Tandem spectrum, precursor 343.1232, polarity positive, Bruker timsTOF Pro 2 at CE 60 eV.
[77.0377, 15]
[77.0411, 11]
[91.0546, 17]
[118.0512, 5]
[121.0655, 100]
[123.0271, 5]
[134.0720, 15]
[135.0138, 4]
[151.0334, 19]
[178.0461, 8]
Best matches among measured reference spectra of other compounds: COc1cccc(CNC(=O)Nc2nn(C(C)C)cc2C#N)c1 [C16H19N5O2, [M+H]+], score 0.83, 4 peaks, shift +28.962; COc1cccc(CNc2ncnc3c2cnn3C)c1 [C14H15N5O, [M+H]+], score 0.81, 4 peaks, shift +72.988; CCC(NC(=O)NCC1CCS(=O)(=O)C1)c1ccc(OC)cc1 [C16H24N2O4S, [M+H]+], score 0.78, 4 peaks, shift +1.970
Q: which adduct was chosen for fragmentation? [M+H]+
Exact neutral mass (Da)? 342.1150
What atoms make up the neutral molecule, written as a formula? C17H18N4O2S
Main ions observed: 178.0461 C8H8N3S+, 151.0334 C7H7N2S+, 135.0138 C7H5NS+, 134.0720 C7H8N3+, 121.0655 C8H9O+, 91.0546 C7H7+, 77.0377 C6H5+
Give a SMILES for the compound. COc1ccc(CNC(=O)CSc2nnc(C)c(C)c2C#N)cc1
